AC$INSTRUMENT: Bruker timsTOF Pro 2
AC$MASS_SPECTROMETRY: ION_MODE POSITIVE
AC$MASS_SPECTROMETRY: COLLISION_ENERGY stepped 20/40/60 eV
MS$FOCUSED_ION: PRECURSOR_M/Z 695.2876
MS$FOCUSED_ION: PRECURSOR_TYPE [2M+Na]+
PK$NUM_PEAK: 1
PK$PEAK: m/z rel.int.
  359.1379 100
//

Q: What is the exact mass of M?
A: 336.1485
Q: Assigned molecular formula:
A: C17H21FN2O4
Q: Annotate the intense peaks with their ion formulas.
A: 359.1379 C17H21FN2NaO4+
